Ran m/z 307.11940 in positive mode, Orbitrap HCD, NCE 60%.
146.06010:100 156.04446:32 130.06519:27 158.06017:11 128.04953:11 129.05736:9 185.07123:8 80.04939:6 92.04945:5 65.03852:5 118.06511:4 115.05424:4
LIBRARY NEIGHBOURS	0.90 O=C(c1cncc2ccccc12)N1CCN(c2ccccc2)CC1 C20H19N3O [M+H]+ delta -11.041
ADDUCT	[M+H]+
FORMULA	C17H14N4O2
SMILES	c12c(nc[nH]c1=O)CN(C(=O)c1cncc3ccccc13)CC2
